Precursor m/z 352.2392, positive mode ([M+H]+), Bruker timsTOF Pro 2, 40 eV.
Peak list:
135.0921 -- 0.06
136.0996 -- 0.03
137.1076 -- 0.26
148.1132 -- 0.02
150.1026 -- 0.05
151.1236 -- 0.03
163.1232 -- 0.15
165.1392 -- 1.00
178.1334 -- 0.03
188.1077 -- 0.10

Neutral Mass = 351.2311
Formula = C22H29N3O
Groups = secondary amine, aniline nitrogen, benzene ring, pyridine
Smiles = CCN(CC)c1ccc(CNC2CC3(CCC3)Oc3ccccc32)cn1
Name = 5-[({3,4-dihydrospiro[1-benzopyran-2,1'-cyclobutan]-4-yl}amino)methyl]-N,N-diethylpyridin-2-amine
